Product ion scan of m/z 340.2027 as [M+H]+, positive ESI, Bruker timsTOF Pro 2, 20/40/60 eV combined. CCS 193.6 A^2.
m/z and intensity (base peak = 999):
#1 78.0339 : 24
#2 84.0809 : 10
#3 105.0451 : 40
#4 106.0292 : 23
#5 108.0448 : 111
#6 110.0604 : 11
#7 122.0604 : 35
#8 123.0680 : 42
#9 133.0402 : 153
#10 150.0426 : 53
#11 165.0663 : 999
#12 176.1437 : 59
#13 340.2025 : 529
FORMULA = C20H25N3O2
SMILES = COc1ccc(CNC(=O)N2CCC(c3ccccc3C)CC2)cn1
